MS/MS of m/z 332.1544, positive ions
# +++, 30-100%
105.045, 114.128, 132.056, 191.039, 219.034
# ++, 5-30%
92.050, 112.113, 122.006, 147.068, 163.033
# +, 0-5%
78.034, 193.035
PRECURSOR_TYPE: [M+H]+. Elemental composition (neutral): C16H21N5OS. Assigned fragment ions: 219.034 C9H7N4OS+, 191.039 C8H7N4S+, 147.068 C7H7N4+, 114.128 C7H16N+, 112.113 C7H14N+, 92.050 C6H6N+, 78.034 C5H4N+. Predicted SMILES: CC1CCCC(C)N1C(=O)CSc1n[nH]c(-c2ccccn2)n1. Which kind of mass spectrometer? Bruker timsTOF Pro 2. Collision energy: 40 eV. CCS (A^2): 183.1.
